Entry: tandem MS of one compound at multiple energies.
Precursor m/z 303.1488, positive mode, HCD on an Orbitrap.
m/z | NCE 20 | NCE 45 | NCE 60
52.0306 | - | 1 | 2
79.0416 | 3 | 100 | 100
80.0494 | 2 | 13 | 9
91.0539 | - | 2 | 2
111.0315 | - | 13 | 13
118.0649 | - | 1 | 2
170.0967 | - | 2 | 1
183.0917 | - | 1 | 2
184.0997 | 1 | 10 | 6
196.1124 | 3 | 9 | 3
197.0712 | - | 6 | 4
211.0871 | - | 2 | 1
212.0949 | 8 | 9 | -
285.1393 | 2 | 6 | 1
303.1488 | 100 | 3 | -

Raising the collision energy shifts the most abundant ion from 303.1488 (C20H19N2O+) to 79.0416 (C5H5N+).
- What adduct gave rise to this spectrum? [M+H]+
- Annotated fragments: 184.0997 C12H12N2+; 80.0494 C5H6N+; 79.0416 C5H5N+
- Proposed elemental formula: C20H18N2O
- Best-matching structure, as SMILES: Cc1ccc(N(Cc2ccccc2)C(=O)c2ccncc2)cc1
